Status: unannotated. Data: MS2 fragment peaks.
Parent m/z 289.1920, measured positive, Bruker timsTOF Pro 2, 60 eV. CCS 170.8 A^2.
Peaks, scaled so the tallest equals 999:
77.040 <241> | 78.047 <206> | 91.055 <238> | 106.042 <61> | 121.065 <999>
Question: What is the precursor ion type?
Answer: [M+H]+
Question: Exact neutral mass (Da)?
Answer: 288.1838
Question: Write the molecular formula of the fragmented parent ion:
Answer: C17H25N2O2+
Question: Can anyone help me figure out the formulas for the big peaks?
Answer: 121.065 C8H9O+, 106.042 C7H6O+, 91.055 C7H7+, 78.047 C6H6+, 77.040 C6H5+
Question: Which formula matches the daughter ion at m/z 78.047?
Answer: C6H6+
Question: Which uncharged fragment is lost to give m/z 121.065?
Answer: C9H16N2O
Question: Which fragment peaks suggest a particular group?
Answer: 121.065 = methoxybenzyl, 91.055 = benzyl/tropylium, 77.040 = phenyl
Question: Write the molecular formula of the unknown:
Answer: C17H24N2O2
Question: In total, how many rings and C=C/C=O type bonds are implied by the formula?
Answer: 7
Question: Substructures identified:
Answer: methoxy, urea, benzene ring
Question: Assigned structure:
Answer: COc1ccc(CN(C)C(=O)NCC2CC=CCC2)cc1
